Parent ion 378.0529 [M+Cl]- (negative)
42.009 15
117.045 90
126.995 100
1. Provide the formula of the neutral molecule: C16H14ClN5O2
2. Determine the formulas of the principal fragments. 126.995 C6H4ClO-
3. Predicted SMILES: N(Cc1nnnn1-c1ccccc1)C(=O)COc1ccc(Cl)cc1
4. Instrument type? Orbitrap ID-X
5. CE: 60% (normalized)
